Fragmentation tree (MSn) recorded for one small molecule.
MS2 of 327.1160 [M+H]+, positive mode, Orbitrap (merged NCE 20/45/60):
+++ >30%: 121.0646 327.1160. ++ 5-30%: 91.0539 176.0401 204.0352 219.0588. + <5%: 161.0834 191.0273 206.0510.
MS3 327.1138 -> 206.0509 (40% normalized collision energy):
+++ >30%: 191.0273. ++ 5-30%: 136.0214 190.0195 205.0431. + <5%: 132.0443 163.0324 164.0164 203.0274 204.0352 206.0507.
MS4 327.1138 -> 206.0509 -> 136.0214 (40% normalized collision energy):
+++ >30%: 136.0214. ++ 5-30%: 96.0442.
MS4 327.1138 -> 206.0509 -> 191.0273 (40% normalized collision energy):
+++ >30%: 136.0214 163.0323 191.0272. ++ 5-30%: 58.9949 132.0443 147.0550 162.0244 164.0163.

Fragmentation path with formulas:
C18H19N2O2S+ -(C8H9O)-> C10H10N2OS+ -(CH3)-> C9H7N2OS+
Q: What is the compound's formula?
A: C18H18N2O2S
Q: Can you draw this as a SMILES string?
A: COc1ccc(Nc2nc(Cc3cccc(OC)c3)cs2)cc1
